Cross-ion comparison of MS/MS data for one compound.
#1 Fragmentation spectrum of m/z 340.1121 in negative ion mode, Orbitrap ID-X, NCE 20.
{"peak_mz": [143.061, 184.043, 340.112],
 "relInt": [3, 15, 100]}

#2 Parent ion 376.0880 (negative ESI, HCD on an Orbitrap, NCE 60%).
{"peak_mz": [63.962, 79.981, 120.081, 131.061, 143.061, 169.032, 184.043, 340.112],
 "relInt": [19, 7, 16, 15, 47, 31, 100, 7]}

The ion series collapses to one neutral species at 341.1194 from 340.1121 as [M-H]-; 341.1186 from 376.0880 as [M+Cl]-.
Write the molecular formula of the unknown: C18H19N3O2S
Assign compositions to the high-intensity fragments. from the [M-H]- precursor, 184.043 C8H10NO2S-
Structure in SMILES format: Cc1ccc(C)c(S(=O)(=O)N2CC(c3nc4ccccc4[nH]3)C2)c1
